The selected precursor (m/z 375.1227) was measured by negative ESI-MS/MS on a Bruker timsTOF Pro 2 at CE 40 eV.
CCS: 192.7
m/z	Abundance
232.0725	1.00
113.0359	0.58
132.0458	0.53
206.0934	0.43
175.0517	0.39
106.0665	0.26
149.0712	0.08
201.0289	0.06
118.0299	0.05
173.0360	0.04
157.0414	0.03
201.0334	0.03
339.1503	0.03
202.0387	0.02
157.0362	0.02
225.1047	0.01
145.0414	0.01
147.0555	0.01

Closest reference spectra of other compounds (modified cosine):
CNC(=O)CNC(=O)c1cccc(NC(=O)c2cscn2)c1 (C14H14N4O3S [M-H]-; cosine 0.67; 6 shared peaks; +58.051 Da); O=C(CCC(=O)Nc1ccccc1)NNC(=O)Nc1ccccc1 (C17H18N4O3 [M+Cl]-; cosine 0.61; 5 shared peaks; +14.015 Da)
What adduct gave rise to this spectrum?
[M+Cl]-
Neutral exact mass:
340.1535
Which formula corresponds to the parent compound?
C18H20N4O3
Formula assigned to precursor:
C18H20ClN4O3-
Peak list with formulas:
232.0725 C11H10N3O3-; 206.0934 C10H12N3O2-; 201.0289 C10H5N2O3-; 175.0517 C9H7N2O2-; 149.0712 C8H9N2O-; 132.0458 C8H6NO-; 113.0359 C4H5N2O2-; 106.0665 C7H8N-
Tentative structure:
CNC(=O)CNC(=O)c1cccc(NC(=O)Cc2ccc(C)nc2)c1
